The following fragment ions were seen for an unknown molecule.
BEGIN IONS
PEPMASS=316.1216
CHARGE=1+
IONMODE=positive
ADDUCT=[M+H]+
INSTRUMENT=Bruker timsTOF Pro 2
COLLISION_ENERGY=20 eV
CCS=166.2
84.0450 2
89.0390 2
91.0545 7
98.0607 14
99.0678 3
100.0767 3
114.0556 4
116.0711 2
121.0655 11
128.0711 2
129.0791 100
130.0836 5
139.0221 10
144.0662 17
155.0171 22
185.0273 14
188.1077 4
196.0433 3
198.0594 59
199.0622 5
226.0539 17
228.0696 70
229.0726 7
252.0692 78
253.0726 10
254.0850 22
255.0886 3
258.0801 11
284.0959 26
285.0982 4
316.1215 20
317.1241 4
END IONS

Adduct [M+H]+ -> M = 316.1216 - 1.0073 = 315.1143 Da
Neutral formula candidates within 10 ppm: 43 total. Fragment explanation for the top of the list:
C14H21NO5S +0.9 ppm, 94%
C16H18N3O2P +2.1 ppm, 84%
C8H22N5O4PS +4.2 ppm, 80%
With C14H21NO5S, the peak at m/z 155.0171 becomes C7H7O2S+; with C16H18N3O2P it stays unassigned.
Fragments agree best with C14H21NO5S, which has 5 rings plus double bonds and a +0.9 ppm error.
Subformula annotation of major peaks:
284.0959 C13H18NO4S+, loss of methanol (CH4O)
254.0850 C12H16NO3S+, loss of C2H6O2
252.0692 C12H14NO3S+, loss of C2H8O2
228.0696 C10H14NO3S+, loss of C4H8O2
198.0594 C9H12NO2S+, loss of C5H10O3
155.0171 C7H7O2S+, loss of C7H15NO3
129.0791 C6H11NO2+, loss of C8H11O3S
Which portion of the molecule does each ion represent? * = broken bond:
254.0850 *Cc1cccc(S(=O)(=O)N2CCOC(C*)C2)c1
252.0692 *Cc1cccc(S(=O)(=O)N2CCOC(C*)C2)c1
155.0171 *Cc1cccc(S(*)(=O)=O)c1
129.0791 *N1CCOC(COC)C1
Hence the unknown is C1(COC)CN(S(=O)(=O)c2cccc(COC)c2)CCO1, corresponding to C14H21NO5S.
Stereochemical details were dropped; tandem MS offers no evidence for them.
